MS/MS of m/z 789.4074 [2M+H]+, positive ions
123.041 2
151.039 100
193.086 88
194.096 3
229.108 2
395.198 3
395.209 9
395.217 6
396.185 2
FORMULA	C22H26N4O3
RDBE	12
SMILES	COc1cc(C(=O)N2CCC(c3nnc4ccccn34)CC2)ccc1OC(C)C
INSTRUMENT	Bruker timsTOF Pro 2
COLLISION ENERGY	60 eV
CCS	284.7
